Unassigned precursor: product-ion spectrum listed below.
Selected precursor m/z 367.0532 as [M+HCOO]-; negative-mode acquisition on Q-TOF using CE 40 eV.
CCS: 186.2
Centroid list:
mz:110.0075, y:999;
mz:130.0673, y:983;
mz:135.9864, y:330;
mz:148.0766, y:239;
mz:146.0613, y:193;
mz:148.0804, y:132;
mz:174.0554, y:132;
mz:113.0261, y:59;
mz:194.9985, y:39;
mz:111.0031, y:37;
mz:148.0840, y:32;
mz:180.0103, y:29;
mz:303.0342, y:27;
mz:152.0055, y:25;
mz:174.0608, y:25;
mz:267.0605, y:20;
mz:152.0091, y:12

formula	C15H15ClN2O2S
smiles	O=C(NCc1ccc(Cl)s1)NC1c2ccccc2CC1O
